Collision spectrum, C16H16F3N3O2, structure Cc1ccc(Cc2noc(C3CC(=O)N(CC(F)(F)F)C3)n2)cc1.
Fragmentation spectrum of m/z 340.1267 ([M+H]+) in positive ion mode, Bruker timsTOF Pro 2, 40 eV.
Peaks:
201.103: 6 C12H13N2O+
166.048: 8 C6H7F3NO+
148.076: 6
147.092: 60 C9H11N2+
146.042: 6 C6H6F2NO+
132.069: 17
120.081: 11
112.037: 6 C3H5F3N+
105.070: 100 C8H9+
103.055: 7 C8H7+
79.054: 8 C6H7+
77.038: 8 C6H5+
CCS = 167.6
